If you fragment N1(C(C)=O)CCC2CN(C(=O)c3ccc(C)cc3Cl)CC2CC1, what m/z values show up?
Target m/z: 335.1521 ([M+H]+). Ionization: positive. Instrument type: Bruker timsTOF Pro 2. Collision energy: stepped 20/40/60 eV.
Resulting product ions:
# large (30-100%)
153.0112 [C8H6ClO+],335.1527 [C18H24ClN2O2+]
# medium (5-30%)
125.0159 [C7H6Cl+],89.0396 [C7H5+]
# small (0-5%)
99.0003
CCS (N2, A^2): 174.9
